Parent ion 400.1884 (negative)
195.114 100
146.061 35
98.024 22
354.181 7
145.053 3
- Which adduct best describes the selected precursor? [M+HCOO]-
- Monoisotopic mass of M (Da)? 355.1896
- Provide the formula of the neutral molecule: C20H25N3O3
- Neutral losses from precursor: CH2O2 (formic acid from the adduct) to 354.181
- SMILES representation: Cc1cccc2oc(CCNC(=O)C3CC(=O)N(C4CCCC4)C3)nc12
- Which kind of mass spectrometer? Bruker timsTOF Pro 2
- Which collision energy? stepped 20/40/60 eV
- CCS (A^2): 217.1
